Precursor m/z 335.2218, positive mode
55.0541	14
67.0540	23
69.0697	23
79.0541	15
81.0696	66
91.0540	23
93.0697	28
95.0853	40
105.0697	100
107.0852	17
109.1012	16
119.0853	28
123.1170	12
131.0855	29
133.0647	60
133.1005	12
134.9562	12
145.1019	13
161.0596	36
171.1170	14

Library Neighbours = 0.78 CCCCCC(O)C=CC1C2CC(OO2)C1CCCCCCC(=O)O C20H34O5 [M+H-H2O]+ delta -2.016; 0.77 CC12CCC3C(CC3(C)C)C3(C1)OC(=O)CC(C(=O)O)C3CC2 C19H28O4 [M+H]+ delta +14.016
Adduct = [M+H]+
Neutral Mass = 334.2144
Formula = C20H30O4
Fragments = 161.0596 C10H9O2+; 133.0647 C9H9O+; 105.0697 C8H9+; 95.0853 C7H11+; 81.0696 C6H9+
Class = Organoheterocyclic compounds / Naphthofurans
Smiles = CC1C2=CC(=O)OC2(O)CC2C1CCC1C(C)(C)CCC(O)C21C
Name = 1,10a-dihydroxy-4,4,7,11b-tetramethyl-1,2,3,4a,5,6,6a,7,11,11a-decahydronaphtho[2,1-f][1]benzofuran-9-one
Instrument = Orbitrap ID-X
Collision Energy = NCE 60%
